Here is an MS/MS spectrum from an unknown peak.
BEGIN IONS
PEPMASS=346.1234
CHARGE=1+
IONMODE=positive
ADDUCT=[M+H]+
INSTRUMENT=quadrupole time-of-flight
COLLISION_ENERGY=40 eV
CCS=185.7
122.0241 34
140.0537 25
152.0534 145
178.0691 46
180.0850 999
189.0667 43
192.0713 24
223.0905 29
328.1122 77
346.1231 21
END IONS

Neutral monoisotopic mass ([M+H]+): 346.1234 - 1.0073 = 345.1161 Da
Formula: C17H19N3O3S, +4.1 ppm, RDBE 10 (one of 70 candidates at 10 ppm).
Top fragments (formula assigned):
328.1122 C17H18N3O2S+, loss of water (H2O)
189.0667 C10H9N2O2+, loss of C7H11NOS
180.0850 C10H14NS+, loss of C7H6N2O3
178.0691 C10H12NS+, loss of C7H8N2O3
152.0534 C8H10NS+, loss of C9H10N2O3
122.0241 C6H4NO2+, loss of C11H16N2OS
Bond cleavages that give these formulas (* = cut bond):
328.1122 *C(=O)c1ccc(C(=O)NCCCc2nc3c(s2)CCCC3)nc1
189.0667 *CCCNC(=O)c1ccc(C(*)=O)cn1
180.0850 *CCCc1nc2c(s1)CCCC2
178.0691 *CCCc1nc2c(s1)CCCC2
Spectrum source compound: O=C(O)c1ccc(C(=O)NCCCc2nc3c(s2)CCCC3)nc1, C17H19N3O3S.
Other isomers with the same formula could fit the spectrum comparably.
